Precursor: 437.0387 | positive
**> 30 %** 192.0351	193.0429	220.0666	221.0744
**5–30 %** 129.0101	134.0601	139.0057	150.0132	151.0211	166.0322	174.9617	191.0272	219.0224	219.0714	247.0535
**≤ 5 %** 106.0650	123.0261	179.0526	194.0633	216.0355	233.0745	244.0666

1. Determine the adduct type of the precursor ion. [M+H]+
2. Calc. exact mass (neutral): 436.0318
3. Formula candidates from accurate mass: C19H17ClN2O4S2 (-0.9 ppm), C19H8F4N2O6 (-1.0 ppm), C12H11ClF6N6OS (+1.5 ppm), C12H19ClF5O5PS (+3.4 ppm); 184 CHNOPSFCl formulas within 5 ppm
4. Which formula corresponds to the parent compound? C19H17ClN2O4S2
5. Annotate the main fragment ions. 247.0535 C12H11N2O2S+; 221.0744 C11H13N2OS+; 220.0666 C11H12N2OS+; 193.0429 C9H9N2OS+; 192.0351 C9H8N2OS+
6. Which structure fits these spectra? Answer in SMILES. CCOc1ccc(-c2csc(NC(=O)CS(=O)(=O)c3ccc(Cl)cc3)n2)cc1
7. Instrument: Orbitrap ID-X
8. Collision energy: NCE 60%
